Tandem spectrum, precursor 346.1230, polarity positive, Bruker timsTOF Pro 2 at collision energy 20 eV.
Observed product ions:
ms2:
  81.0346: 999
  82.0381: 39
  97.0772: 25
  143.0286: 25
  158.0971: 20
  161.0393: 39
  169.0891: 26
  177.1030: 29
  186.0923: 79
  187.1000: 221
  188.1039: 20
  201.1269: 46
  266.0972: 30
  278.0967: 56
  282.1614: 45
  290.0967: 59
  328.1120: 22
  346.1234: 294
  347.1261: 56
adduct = [M+H]+
neutral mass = 345.1147
precursor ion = C17H20N3O3S+
fragments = 290.0967 C14H16N3O2S+, 278.0967 C13H16N3O2S+, 187.1000 C12H13NO+, 186.0923 C12H12NO+, 81.0346 C5H5O+
formula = C17H19N3O3S
smiles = Cc1ccc(N(Cc2ccco2)S(=O)(=O)c2cn(C)c(C)n2)cc1
